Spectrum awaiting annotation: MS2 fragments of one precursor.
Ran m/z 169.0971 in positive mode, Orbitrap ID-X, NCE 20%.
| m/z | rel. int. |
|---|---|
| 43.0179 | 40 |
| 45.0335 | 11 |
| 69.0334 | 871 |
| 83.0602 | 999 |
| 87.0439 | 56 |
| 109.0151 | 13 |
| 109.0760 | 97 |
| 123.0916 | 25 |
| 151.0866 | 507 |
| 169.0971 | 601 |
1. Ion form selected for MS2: [M+H]+
2. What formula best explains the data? C8H12N2O2
3. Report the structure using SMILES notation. Cc1ccn(CC(C)C(=O)O)n1
4. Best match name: 2-Methyl-3-(3-methyl-pyrazol-1-yl)-propionic acid
